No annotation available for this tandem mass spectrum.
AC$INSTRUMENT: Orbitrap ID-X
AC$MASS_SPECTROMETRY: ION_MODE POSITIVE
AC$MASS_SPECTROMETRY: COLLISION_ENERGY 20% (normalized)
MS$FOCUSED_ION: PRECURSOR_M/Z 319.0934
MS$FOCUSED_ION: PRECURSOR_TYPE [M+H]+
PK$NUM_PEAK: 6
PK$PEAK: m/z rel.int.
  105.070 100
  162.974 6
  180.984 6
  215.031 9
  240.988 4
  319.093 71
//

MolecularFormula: C16H18N2OS2. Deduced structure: CSc1nc2c(c(=O)n1CCc1ccccc1)SC(C)C2.
